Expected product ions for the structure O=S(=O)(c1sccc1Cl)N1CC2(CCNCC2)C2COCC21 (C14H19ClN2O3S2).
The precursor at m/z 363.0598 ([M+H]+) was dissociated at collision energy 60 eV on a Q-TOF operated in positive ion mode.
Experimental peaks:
80.050 151 C5H6N+
82.066 230 C5H8N+
94.066 453 C6H8N+
95.073 178 C6H9N+
96.081 239 C6H10N+
104.956 136
106.066 144 C7H8N+
108.081 334 C7H10N+
122.097 131 C8H12N+
132.951 280
151.124 999 C9H15N2+
180.919 328 C4H2ClO2S2+
